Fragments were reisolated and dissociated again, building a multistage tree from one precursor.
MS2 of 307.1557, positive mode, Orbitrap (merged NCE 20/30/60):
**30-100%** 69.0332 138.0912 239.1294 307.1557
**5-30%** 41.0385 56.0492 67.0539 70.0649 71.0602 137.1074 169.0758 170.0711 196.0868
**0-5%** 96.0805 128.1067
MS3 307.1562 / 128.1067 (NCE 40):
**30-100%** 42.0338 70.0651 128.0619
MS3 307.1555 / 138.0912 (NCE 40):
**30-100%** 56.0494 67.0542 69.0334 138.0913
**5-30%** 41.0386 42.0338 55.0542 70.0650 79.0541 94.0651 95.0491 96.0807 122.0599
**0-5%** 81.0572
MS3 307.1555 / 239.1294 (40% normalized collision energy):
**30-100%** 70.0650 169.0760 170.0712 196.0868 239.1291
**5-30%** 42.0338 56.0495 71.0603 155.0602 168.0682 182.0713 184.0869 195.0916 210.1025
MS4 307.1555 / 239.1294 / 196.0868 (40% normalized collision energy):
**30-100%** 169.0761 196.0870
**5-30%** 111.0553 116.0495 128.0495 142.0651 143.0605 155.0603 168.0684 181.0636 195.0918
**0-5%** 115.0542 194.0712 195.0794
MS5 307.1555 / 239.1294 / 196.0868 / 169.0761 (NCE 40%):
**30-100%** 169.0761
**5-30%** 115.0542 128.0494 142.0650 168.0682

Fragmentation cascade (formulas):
C18H19N4O+, minus C11H5N3 gives C7H14NO+
C18H19N4O+, minus C10H7N3 gives C8H12NO+
C18H19N4O+, minus C4H4O gives C14H15N4+, minus C2H5N gives C12H10N3+, minus CHN gives C11H9N2+
1. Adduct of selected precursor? [M+H]+
2. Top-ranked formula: C18H18N4O
3. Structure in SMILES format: N#Cc1cnc2ccccc2c1N1CCN(C(=O)C2CC2)CC1
